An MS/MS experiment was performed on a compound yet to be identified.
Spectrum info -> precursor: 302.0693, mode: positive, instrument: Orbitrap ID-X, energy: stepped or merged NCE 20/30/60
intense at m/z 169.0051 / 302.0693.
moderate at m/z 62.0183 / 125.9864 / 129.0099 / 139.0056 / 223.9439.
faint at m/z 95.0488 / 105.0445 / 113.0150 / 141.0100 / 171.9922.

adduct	[M+H]+
formula	C15H12ClN3O2
smiles	COc1ccc(Cl)cc1C(=O)Nc1nc2ccccc2[nH]1
